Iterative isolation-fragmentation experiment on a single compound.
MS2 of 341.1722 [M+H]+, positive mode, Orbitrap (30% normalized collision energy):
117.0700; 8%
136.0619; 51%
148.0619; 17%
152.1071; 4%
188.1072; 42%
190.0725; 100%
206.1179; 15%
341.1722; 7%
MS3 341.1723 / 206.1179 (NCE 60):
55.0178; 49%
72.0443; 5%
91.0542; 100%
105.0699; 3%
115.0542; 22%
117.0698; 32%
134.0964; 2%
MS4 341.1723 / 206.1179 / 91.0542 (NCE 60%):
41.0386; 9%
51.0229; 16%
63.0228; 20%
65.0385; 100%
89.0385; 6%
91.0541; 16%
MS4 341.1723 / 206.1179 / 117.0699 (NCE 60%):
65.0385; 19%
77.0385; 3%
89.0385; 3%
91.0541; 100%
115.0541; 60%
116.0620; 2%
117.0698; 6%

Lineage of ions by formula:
C17H21N6O2+, minus C5H5N5 gives C12H16NO2+, minus C5H9NO2 gives C7H7+
C17H21N6O2+, minus C5H5N5 gives C12H16NO2+, minus C3H7NO2 gives C9H9+
What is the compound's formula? C17H20N6O2. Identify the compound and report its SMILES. O=C(CCNc1ncnc2nc[nH]c12)NC(CO)Cc1ccccc1. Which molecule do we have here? N-(1-hydroxy-3-phenylpropan-2-yl)-3-(9H-purin-6-ylamino)propanamide.
